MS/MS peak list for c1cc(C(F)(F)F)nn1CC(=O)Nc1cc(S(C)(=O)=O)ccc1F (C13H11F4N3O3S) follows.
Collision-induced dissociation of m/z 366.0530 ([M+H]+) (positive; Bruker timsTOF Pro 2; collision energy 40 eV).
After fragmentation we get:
- +++ [above 30% of base peak]: 149.033
- ++ [5-30%]: 101.020	202.034	346.047 [C13H11F3N3O3S+]
- + [below 5%]: 99.036 [C4H4FN2+]	104.031	117.026 [C4H3F2N2+]	123.048	129.026 [C5H3F2N2+]	131.042 [C5H5F2N2+]
Collision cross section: 172.2
